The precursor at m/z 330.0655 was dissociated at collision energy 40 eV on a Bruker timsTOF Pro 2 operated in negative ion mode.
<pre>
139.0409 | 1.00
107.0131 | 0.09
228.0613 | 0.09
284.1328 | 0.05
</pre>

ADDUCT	[M-H]-
CANDIDATE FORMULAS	C11H11F2N5O5 (-0.1 ppm), C13H17NO7S (+0.6 ppm), C15H6FN9 (-0.7 ppm); 75 CHNOPSFCl formulas within 10 ppm
FORMULA	C13H17NO7S
PRECURSOR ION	C13H16NO7S-
RDBE	6
SMILES	COC(=O)c1cc(S(=O)(=O)N2CCCCC2C(=O)O)oc1C
